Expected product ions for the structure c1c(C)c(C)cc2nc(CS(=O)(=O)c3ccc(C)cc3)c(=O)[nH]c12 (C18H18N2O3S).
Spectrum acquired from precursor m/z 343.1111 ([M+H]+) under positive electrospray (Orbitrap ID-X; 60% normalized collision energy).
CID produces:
intense, >30%:
159.092 [C10H11N2+], 188.094 [C11H12N2O+]
moderate, 5-30%:
160.099 [C10H12N2+], 187.087 [C11H11N2O+], 145.076 [C9H9N2+], 173.071 [C10H9N2O+], 118.065
